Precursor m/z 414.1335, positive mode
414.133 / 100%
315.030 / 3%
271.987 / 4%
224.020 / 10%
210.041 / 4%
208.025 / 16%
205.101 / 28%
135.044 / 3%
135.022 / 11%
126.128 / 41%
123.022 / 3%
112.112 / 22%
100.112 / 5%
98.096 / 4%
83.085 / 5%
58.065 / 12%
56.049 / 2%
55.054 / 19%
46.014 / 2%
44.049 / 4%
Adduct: [M+H]+. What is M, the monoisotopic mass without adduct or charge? 413.1265. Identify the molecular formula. C18H27N3O2S3. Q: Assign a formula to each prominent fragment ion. 208.025 C10H10NS2+; 205.101 C8H17N2O2S+; 135.022 C3H7N2O2S+; 126.128 C8H16N+; 112.112 C7H14N+; 83.085 C6H11+; 58.065 C3H8N+; 55.054 C4H7+. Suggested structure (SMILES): CC(C)c1csc(-c2ccc(S(=O)(=O)NCCN3CCCCC3C)s2)n1. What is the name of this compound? N-[2-(2-METHYLPIPERIDIN-1-YL)ETHYL]-5-[4-(PROPAN-2-YL)-1,3-THIAZOL-2-YL]THIOPHENE-2-SULFONAMIDE. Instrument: Orbitrap ID-X. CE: stepped or merged NCE 20/45/60.
